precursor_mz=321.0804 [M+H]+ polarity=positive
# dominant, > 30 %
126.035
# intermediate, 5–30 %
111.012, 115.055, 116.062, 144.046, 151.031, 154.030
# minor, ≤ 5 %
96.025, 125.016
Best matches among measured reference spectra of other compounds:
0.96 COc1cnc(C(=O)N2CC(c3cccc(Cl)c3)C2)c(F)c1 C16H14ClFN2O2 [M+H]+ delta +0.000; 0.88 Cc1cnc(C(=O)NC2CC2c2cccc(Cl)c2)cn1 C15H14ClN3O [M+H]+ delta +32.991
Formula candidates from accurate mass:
C8H16Cl2F2N6O (+0.2 ppm), C16H14ClFN2O2 (+1.1 ppm), C14H13ClF4N2 (+8.7 ppm), C7H15F3N6OS2 (+9.5 ppm); 75 CHNOPSFCl formulas within 10 ppm
Provide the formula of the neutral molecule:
C16H14ClFN2O2
Can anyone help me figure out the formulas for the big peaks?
154.030 C7H5FNO2+, 151.031 C9H8Cl+, 126.035 C6H5FNO+, 116.062 C9H8+, 115.055 C9H7+
Connectivity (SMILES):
COc1cnc(C(=O)N2CC(c3ccc(Cl)cc3)C2)c(F)c1
Common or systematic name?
2-[3-(4-chlorophenyl)azetidine-1-carbonyl]-3-fluoro-5-methoxypyridine
Which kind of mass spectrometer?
Bruker timsTOF Pro 2
Collision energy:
40 eV
Collision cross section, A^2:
173.0
